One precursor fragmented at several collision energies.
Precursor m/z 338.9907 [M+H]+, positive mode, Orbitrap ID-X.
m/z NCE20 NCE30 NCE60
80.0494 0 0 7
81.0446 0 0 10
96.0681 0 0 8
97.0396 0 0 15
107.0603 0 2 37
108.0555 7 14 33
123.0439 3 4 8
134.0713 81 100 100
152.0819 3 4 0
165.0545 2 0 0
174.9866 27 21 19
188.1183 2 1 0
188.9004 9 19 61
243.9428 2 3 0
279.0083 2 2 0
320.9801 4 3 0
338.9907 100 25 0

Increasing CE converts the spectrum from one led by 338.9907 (C12H12BrN4OS+) to one led by 134.0713 (C7H8N3+).
{"fragments": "188.9004 C5H2BrOS+, 134.0713 C7H8N3+, 108.0555 C5H6N3+, 107.0603 C6H7N2+, 97.0396 C4H5N2O+, 81.0446 C4H5N2+", "formula": "C12H11BrN4OS", "smiles": "O=C(NC1CN(c2cnccn2)C1)c1cc(Br)cs1"}
